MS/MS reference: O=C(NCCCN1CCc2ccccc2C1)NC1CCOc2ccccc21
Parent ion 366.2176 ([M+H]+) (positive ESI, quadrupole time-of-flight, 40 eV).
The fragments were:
abundant (30-100%) | 133.0658 217.1347 101.0720 105.0708
less abundant (5-30%) | 174.1289 113.0717 146.0976 191.1551 119.0865
low abundance (0-5%) | 134.0966 103.0551
CCS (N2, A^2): 188.9
